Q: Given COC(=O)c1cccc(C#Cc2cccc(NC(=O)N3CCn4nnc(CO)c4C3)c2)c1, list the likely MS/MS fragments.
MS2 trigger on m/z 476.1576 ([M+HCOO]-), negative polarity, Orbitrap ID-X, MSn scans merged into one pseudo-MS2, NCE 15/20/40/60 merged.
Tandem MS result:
153.078 100 C6H9N4O-
430.152 64 C23H20N5O4-
250.087 33 C16H12NO2-
123.068 8 C5H7N4-
52.019 7 C3H2N-
95.061 6
319.108 4 C19H15N2O3-
361.130 3
135.068 3 C6H7N4-
41.998 3 CNO-
